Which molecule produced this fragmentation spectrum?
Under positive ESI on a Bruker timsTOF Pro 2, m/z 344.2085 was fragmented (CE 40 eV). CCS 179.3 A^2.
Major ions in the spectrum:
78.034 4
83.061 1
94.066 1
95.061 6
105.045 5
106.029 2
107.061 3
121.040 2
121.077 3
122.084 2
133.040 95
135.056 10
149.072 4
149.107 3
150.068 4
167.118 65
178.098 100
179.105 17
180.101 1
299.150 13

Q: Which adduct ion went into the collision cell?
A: [M+H]+
Q: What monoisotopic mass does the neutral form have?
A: 343.2008
Q: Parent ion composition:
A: C18H26N5O2+
Q: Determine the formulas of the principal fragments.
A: 178.098 C9H12N3O+; 167.118 C9H15N2O+; 133.040 C7H5N2O+
Q: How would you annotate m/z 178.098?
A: C9H12N3O+
Q: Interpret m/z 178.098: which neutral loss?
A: C9H14N2O
Q: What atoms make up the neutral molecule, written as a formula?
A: C18H25N5O2
Q: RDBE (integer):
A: 9
Q: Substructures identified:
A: amide, pyridine, pyrazole
Q: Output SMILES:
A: CCNC(=O)c1ccc(NCC2CCCOC2c2ccnn2C)nc1
